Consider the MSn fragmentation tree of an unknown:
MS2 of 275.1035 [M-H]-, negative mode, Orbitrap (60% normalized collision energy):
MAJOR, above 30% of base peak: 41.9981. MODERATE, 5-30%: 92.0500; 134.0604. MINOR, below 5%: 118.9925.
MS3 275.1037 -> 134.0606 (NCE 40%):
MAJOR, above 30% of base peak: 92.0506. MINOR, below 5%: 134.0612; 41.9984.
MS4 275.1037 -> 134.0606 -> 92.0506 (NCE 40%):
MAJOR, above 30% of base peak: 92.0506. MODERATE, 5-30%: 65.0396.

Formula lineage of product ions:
C14H15N2O4- -(C6H7NO3)-> C8H8NO- -(C2H2O)-> C6H6N-
Provide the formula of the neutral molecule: C14H16N2O4. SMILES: C1(CNC(=O)c2ccc(NC(C)=O)cc2)(C(=O)O)CC1.
